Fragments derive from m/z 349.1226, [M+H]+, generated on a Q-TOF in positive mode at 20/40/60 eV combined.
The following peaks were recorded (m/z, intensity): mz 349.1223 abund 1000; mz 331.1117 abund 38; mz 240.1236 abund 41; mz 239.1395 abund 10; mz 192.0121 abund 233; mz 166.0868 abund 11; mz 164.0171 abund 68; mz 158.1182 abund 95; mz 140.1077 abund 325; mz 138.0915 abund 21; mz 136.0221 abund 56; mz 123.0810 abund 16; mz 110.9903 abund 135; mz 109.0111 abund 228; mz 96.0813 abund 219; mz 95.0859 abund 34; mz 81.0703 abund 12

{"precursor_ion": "C17H21N2O4S+", "fragments": "192.0121 C9H6NO2S+, 140.1077 C8H14NO+, 96.0813 C6H10N+", "formula": "C17H20N2O4S", "rdbe": "9", "groups": "carboxylic acid; amide; piperidine; thiophene", "smiles": "O=C(O)CCC1CCCN(C(=O)Cc2coc(-c3cccs3)n2)C1"}
